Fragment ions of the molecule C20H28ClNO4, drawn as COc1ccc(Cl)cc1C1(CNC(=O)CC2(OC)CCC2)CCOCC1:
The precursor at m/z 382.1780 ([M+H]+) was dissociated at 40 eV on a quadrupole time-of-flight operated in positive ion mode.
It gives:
169.006 ... 100.0
155.026 ... 43.2 "C8H8ClO+"
186.105 ... 35.0
97.065 ... 28.3 "C6H9O+"
221.073 ... 27.3 "C13H14ClO+"
193.042 ... 18.4 "C11H10ClO+"
195.049 ... 15.8
112.076 ... 10.4 "C6H10NO+"
158.073 ... 10.0
174.104 ... 9.8
209.073 ... 9.7 "C12H14ClO+"
239.084 ... 9.4 "C13H16ClO2+"
